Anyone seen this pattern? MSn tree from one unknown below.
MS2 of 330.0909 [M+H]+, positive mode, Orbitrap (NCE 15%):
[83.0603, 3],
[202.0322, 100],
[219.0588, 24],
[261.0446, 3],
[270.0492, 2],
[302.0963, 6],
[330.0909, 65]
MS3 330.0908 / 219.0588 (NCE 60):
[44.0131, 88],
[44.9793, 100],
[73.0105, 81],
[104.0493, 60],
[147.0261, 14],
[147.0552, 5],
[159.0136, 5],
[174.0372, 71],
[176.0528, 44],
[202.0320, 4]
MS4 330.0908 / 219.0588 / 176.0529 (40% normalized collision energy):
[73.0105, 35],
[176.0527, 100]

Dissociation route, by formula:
C16H16N3O3S+, minus C5H5NO2 gives C11H11N2OS+, minus CHNO gives C10H10NS+
1. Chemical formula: C16H15N3O3S
2. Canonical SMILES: c1(C)csc(-c2cccc(C(=O)NC3CCC(=O)NC3=O)c2)n1
